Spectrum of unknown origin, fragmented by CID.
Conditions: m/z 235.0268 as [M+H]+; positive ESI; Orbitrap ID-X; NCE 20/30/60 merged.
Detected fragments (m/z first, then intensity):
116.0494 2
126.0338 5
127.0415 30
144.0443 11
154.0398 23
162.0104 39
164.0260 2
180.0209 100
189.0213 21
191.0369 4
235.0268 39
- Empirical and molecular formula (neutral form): C11H7ClN2O2
- Report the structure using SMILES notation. n1cnc(-c2ccccc2Cl)cc1C(=O)O
